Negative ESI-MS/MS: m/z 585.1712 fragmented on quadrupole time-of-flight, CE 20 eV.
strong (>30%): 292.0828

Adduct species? [2M-H]-. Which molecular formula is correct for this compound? C14H15NO6.
